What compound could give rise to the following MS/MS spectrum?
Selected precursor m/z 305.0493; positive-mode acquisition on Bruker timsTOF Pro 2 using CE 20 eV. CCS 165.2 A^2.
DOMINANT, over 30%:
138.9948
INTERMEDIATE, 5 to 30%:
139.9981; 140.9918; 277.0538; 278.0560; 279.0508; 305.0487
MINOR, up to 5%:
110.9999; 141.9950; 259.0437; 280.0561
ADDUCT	[M+H]+
NEUTRAL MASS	304.0415
PRECURSOR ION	C15H11ClFN2O2+
FRAGMENTS	277.0538 C14H11ClFN2O+; 138.9948 C7H4ClO+
NEUTRAL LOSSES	CO (carbon monoxide) to 277.0538
FORMULA	C15H10ClFN2O2
RDBE	11
GROUPS	amide; lactam; benzene ring; aryl fluoride; aryl chloride
SMILES	O=C1CN(C(=O)c2ccc(Cl)cc2)c2cccc(F)c2N1
NAME	4-(4-chlorobenzoyl)-8-fluoro-1,2,3,4-tetrahydroquinoxalin-2-one
